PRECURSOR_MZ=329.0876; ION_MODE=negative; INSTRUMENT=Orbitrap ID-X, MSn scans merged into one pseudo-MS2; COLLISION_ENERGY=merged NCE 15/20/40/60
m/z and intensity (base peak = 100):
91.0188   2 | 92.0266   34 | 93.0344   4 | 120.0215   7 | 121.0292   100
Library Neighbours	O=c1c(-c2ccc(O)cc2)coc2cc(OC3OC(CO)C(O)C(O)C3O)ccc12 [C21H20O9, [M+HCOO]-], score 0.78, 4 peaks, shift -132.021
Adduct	[M+HCOO]-
Neutral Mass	284.0896
Formula	C13H16O7
Class	Carbohydrates and carbohydrate conjugates
Name	Helicide
Smiles	O=Cc1ccc(OC2OC(CO)C(O)C(O)C2O)cc1
